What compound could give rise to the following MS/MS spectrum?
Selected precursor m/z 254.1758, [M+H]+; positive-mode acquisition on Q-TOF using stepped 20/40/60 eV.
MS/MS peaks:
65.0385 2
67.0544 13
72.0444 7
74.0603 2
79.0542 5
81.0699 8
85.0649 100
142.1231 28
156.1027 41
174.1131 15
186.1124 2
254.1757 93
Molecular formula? C14H23NO3. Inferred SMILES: C1CN(C(=O)C2CCCCO2)C(C2CCC2)CO1. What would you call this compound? 3-cyclobutyl-4-(oxane-2-carbonyl)morpholine.
